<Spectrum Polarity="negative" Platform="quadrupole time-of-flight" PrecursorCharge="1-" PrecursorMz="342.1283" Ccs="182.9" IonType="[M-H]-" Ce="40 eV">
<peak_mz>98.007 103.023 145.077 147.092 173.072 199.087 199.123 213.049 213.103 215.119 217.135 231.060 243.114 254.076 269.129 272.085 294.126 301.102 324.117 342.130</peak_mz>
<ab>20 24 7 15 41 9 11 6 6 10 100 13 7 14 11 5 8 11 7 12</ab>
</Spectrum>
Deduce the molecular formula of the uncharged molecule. C18H21N3O2S. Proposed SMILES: s1cc(C(=O)N2CCCc3c(NC(=O)C(C)C)cccc32)c(C)n1.
